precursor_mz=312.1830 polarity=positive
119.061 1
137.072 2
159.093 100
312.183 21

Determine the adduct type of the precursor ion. [M+H]+
Neutral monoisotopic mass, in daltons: 311.1746
Best-fit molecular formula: C17H21N5O
How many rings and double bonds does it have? 10
Translate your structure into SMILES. CCn1nc(C)cc1C(=O)NC(C)(C)c1nc2ccccc2[nH]1
MS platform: Bruker timsTOF Pro 2
Collision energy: 20 eV
Collision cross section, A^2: 181.4
